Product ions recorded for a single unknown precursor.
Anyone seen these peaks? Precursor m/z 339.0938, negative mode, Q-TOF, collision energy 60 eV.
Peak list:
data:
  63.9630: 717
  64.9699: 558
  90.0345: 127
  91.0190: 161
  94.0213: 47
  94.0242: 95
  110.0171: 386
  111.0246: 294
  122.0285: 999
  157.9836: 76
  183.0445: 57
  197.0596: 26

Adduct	[M-H]-
Formula	C14H17FN4O3S
Smiles	c1(C(=O)Nc2cnn(C)c2)cc(S(=O)(=O)NC(C)C)ccc1F
